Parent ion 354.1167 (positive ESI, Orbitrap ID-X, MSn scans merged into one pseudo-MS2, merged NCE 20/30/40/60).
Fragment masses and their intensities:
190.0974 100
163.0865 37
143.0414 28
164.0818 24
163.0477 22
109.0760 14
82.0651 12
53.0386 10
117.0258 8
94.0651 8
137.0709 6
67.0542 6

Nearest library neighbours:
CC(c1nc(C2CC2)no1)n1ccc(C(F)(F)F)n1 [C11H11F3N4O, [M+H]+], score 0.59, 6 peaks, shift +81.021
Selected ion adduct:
[M+H]+
Computed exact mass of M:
353.1100
Neutral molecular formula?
C15H14F3N5O2
Identify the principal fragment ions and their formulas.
190.0974 C10H12N3O+, 164.0818 C8H10N3O+, 163.0477 C6H6F3N2+, 143.0414 C6H5F2N2+, 117.0258 C4H3F2N2+, 94.0651 C6H8N+, 82.0651 C5H8N+
Determine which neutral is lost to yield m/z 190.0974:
C5H3F3N2O
How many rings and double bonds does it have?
10
Please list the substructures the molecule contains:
pyridine, pyrazole, trifluoromethyl
Assigned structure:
Cc1ccc(-c2noc(C(C)n3ccc(C(F)(F)F)n3)n2)c(=O)n1C
